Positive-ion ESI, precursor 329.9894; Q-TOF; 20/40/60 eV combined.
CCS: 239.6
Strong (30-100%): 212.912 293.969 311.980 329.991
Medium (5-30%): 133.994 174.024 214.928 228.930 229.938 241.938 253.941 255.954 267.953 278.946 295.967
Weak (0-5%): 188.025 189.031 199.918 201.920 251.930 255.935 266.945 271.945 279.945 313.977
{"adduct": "[M+H]+", "formula": "C11H12BrN3O2S", "smiles": "OCC1CC(O)CN1c1ncc2scc(Br)c2n1"}
